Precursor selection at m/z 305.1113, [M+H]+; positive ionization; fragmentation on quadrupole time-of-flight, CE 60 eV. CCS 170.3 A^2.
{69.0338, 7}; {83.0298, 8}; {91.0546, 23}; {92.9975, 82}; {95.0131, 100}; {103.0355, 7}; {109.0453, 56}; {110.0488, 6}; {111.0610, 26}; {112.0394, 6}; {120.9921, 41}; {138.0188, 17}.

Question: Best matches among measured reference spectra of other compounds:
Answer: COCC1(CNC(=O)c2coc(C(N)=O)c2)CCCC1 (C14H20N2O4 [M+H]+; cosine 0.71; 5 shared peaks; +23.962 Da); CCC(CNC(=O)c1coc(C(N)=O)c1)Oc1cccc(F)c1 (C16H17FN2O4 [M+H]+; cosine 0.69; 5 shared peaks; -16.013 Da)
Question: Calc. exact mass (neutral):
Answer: 304.1035
Question: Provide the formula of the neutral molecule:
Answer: C13H15F3N2O3
Question: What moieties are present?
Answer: amide, furan, trifluoromethyl
Question: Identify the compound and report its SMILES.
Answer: FC(F)(F)C1CCCC(NC(=O)c2coc(C(N)=O)c2)C1
Question: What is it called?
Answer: N4-[3-(trifluoromethyl)cyclohexyl]furan-2,4-dicarboxamide
